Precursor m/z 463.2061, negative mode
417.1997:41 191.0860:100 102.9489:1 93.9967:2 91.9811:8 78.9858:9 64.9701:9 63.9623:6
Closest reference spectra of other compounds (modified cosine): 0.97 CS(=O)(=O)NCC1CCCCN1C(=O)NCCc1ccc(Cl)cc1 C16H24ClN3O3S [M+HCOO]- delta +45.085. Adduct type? [M+HCOO]-. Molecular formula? C18H34N4O3S2. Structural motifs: tertiary amine, sulfonamide, urea, thioether, piperidine. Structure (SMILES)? CS(=O)(=O)NCC1CCCCN1C(=O)NCC1(N2CCSCC2)CCCC1. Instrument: Orbitrap ID-X, MSn scans merged into one pseudo-MS2. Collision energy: merged NCE 15/20/40/60.
